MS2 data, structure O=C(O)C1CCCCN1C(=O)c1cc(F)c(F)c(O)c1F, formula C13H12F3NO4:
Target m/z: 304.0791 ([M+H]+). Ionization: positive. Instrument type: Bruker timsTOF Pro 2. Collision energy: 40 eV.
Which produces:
84.081/0.144[C5H10N+]  119.011/0.090[C5H2F3+]  147.006/0.138[C6H2F3O+]  175.001/1.000[C7H2F3O2+]
